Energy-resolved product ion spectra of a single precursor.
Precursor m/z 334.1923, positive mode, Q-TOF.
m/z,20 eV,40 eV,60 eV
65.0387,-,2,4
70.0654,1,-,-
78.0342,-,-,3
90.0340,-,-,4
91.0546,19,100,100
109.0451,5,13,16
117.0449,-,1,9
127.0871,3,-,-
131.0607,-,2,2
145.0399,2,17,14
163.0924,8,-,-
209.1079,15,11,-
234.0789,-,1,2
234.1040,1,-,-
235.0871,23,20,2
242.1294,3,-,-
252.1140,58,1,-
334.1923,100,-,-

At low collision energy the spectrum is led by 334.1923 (C21H24N3O+); at high energy, 91.0546 (C7H7+) takes over.
Q: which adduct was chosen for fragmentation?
[M+H]+
What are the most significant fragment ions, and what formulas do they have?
252.1140 C15H14N3O+, 235.0871 C15H11N2O+, 145.0399 C8H5N2O+, 91.0546 C7H7+
Chemical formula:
C21H23N3O
Which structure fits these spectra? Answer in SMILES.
O=C(c1cn2ccccc2n1)N(Cc1ccccc1)C1CCCCC1
Compound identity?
N-benzyl-N-cyclohexylimidazo[1,2-a]pyridine-2-carboxamide
